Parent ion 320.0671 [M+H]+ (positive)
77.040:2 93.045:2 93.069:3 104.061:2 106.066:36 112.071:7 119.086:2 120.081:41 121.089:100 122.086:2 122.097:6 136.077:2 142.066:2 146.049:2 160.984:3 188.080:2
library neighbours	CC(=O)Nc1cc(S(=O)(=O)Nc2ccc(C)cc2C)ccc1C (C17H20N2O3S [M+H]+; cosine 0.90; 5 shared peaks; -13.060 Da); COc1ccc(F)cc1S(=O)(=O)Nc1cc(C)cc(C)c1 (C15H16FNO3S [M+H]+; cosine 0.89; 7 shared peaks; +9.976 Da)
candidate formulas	C12H12F3N3O2S (-1.3 ppm), C15H14FN3S2 (-4.7 ppm), C8H8F3N9S (+7.1 ppm); 71 CHNOPSFCl formulas within 10 ppm
formula	C12H12F3N3O2S
precursor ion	C12H13F3N3O2S+
fragments	121.089 C8H11N+; 120.081 C8H10N+; 106.066 C7H8N+; 93.069 C7H9+
name	N-(2,5-dimethylphenyl)-3-(trifluoromethyl)-1H-pyrazole-4-sulfonamide
smiles	Cc1ccc(C)c(NS(=O)(=O)c2c[nH]nc2C(F)(F)F)c1
instrument	Bruker timsTOF Pro 2
collision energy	40 eV
ccs	172.7
